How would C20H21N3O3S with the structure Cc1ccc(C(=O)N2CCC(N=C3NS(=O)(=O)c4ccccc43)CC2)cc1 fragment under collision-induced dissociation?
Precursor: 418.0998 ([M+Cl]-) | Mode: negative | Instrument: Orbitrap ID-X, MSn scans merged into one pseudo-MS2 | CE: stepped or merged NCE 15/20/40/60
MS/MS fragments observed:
Strong, >30% | 181.008 [C7H5N2O2S-] 382.123 [C20H20N3O3S-]
Medium, 5-30% | 41.998 [CNO-] 102.035 [C7H4N-] 117.046 [C7H5N2-] 134.061 [C8H8NO-] 171.093 [C11H11N2-] 180.013 [C8H6NO2S-]
Weak, <5% | 41.014 [CHN2-] 63.962 [O2S-] 143.061 [C9H7N2-] 207.024 [C9H7N2O2S-] 235.055 [C11H11N2O2S-]
